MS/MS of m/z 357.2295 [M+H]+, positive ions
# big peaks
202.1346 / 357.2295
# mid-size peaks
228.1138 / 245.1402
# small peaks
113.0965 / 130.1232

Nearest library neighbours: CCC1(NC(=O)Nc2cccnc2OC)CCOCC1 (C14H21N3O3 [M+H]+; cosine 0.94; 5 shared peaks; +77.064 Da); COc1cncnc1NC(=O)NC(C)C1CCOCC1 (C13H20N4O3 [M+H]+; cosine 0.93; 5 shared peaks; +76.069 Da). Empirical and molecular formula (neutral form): C20H28N4O2. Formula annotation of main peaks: 245.1402 C13H17N4O+; 228.1138 C13H14N3O+; 202.1346 C12H16N3+; 113.0965 C7H13O+. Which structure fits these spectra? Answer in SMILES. Cc1cc(C)cc(-n2nc(NC(=O)NC(C)C3CCOCC3)cc2C)c1. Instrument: Bruker timsTOF Pro 2. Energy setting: 20 eV. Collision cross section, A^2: 201.3.
